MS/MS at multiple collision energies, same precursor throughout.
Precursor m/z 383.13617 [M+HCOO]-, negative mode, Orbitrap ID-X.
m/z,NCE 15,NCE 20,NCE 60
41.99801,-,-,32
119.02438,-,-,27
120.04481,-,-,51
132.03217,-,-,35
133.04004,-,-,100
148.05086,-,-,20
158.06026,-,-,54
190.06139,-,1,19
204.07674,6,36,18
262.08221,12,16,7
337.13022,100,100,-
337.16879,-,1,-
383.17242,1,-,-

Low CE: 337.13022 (C18H17N4O3-) most intense. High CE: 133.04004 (C7H5N2O-) most intense.
FRAGMENTS	337.13022 C18H17N4O3-, 190.06139 C9H8N3O2-, 148.05086 C7H6N3O-, 133.04004 C7H5N2O-, 132.03217 C7H4N2O-, 120.04481 C7H6NO-, 119.02438 C6H3N2O-, 41.99801 CNO-
FORMULA	C18H18N4O3
SMILES	c1(C)ccc(NC(=O)Cn2cc(-c3nnc(CC)o3)ccc2=O)cc1
NAME	2-[5-(5-ETHYL-1,3,4-OXADIAZOL-2-YL)-2-OXO-1,2-DIHYDROPYRIDIN-1-YL]-N-(4-METHYLPHENYL)ACETAMIDE
